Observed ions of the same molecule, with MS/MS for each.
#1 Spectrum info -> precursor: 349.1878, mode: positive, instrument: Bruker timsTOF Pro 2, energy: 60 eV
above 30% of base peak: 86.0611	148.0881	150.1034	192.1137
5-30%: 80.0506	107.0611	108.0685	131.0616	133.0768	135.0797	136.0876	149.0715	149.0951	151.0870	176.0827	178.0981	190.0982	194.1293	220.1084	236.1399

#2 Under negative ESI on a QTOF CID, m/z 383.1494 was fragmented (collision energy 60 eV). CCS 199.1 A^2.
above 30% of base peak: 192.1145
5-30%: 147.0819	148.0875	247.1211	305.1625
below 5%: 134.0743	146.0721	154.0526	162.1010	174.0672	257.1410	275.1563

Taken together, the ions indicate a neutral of 348.1805 from 349.1878 as [M+H]+; 348.1800 from 383.1494 as [M+Cl]-.
{"formula": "C17H24N4O4", "fragments": "from the [M+H]+ precursor, 194.1293 C10H16N3O+; 192.1137 C10H14N3O+; 150.1034 C8H12N3+; 148.0881 C8H10N3+; 86.0611 C4H8NO+", "name": "4-acetyl-N-[2-methyl-6-(morpholin-4-yl)pyridin-3-yl]morpholine-3-carboxamide", "smiles": "CC(=O)N1CCOCC1C(=O)Nc1ccc(N2CCOCC2)nc1C"}
